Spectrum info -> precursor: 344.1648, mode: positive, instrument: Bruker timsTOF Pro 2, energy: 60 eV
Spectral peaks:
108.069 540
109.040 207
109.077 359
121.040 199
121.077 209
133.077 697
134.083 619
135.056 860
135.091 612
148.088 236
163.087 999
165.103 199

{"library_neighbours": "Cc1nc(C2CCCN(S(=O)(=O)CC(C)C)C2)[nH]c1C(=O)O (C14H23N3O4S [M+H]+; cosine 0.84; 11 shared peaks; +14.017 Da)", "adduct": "[M+H]+", "formula": "C15H25N3O4S", "smiles": "CC(C)CCS(=O)(=O)N1CCCC(c2nc(C)c(C(=O)O)[nH]2)C1", "name": "4-methyl-2-[1-(3-methylbutanesulfonyl)piperidin-3-yl]-1H-imidazole-5-carboxylic acid"}
